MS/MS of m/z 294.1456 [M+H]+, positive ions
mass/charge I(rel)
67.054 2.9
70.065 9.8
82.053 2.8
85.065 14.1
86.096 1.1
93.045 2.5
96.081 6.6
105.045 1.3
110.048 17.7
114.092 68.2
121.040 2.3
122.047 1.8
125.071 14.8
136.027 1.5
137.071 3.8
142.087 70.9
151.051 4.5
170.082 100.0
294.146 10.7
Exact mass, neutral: 293.1376
Formula: C14H19N3O4
Annotated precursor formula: C14H20N3O4+
From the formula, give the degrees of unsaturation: 7
Any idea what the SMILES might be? O=C1C(O)CCCCN1CC(=O)Nc1ccc(OC)nc1
MS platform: Bruker timsTOF Pro 2
Which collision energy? 20/40/60 eV combined
CCS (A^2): 171.4
